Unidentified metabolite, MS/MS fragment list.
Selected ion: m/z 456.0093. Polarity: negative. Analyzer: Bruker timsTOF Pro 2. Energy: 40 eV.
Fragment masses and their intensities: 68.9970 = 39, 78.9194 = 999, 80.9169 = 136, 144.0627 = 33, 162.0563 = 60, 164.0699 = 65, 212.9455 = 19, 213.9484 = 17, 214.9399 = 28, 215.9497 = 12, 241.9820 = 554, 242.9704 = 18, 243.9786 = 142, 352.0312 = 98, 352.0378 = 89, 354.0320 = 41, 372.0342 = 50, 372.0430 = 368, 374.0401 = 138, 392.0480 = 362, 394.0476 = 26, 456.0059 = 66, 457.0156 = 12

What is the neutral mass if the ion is [M-H]-? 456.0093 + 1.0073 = 457.0166 Da.
The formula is C16H19BrF3NO4S (-1.0 ppm, RDBE 6).
My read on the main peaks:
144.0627 C7H8F2N-, loss of C9H10BrFO4S
78.9194 Br-, loss of C16H18F3NO4S; bromide
68.9970 CF3-, loss of C15H18BrNO4S
Identification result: ethyl 3-bromo-4-{[3-(trifluoromethyl)cyclohexyl]sulfamoyl}benzoate (C16H19BrF3NO4S) with SMILES CCOC(=O)c1ccc(S(=O)(=O)NC2CCCC(C(F)(F)F)C2)c(Br)c1.
